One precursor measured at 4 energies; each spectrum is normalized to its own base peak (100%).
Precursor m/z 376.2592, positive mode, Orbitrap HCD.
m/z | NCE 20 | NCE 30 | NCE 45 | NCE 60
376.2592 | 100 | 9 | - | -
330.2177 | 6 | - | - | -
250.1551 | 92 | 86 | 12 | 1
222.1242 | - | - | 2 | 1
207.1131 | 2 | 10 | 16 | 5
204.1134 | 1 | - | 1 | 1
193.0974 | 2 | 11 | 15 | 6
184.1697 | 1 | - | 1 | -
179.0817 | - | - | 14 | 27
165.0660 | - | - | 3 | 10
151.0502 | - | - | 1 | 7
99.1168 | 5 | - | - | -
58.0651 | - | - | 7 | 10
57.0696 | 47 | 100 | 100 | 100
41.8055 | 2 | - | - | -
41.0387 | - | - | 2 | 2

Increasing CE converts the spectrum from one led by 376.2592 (C21H34N3O3+) to one led by 57.0696 (C4H9+).
{"adduct": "[M+H]+", "fragments": "250.1551 C13H20N3O2+, 207.1131 C11H15N2O2+, 193.0974 C10H13N2O2+, 179.0817 C9H11N2O2+, 57.0696 C4H9+", "formula": "C21H33N3O3", "smiles": "c1(C(=O)OCC)ccc(N2CCCN(C(=O)C(C)C(CC)CC)CC2)nc1"}
